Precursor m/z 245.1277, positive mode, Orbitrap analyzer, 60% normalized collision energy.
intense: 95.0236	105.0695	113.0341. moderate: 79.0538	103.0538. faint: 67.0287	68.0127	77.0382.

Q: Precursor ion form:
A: [M+H]+
Q: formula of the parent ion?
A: C14H17N2O2+
Q: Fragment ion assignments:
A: 113.0341 C4H5N2O2+, 105.0695 C8H9+, 95.0236 C4H3N2O+
Q: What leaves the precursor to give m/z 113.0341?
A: C10H12
Q: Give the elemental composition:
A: C14H16N2O2
Q: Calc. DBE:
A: 8
Q: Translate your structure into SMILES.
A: CCOC(=O)c1cncn1C(C)c1ccccc1
Q: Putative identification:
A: Etomidate
